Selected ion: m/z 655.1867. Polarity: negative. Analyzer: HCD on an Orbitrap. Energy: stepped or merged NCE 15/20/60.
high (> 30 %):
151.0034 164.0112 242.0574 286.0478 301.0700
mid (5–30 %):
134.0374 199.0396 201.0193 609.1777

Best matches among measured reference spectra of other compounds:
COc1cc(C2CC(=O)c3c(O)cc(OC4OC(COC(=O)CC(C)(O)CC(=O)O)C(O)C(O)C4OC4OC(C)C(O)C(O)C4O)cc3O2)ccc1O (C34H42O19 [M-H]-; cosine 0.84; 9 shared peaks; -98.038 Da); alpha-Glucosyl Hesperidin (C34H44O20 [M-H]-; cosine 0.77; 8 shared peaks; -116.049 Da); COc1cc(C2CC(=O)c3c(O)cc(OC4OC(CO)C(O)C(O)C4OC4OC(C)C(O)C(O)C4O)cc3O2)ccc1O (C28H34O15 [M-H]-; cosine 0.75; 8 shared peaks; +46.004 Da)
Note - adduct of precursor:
[M+HCOO]-
Monoisotopic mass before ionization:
610.1898
Empirical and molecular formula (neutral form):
C28H34O15
NP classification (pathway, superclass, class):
Shikimates and Phenylpropanoids; Flavonoids; Flavanones
Proposed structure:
COc1ccc(C2CC(=O)c3c(O)cc(OC4OC(COC5OC(C)C(O)C(O)C5O)C(O)C(O)C4O)cc3O2)cc1O
Identified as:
hesperidin
